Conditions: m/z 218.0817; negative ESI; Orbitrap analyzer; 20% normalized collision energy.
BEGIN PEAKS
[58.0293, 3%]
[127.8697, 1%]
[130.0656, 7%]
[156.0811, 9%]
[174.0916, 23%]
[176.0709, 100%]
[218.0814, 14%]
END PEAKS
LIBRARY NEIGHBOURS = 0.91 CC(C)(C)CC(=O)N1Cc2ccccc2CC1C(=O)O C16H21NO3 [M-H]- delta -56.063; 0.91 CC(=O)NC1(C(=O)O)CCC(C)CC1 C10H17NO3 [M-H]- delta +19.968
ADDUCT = [M-H]-
NEUTRAL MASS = 219.0895
FORMULA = C12H13NO3
FRAGMENTS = 176.0709 C10H10NO2-, 174.0916 C11H12NO-, 156.0811 C11H10N-, 130.0656 C9H8N-, 58.0293 C2H4NO-
SMILES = CC(=O)N1Cc2ccccc2CC1C(=O)O
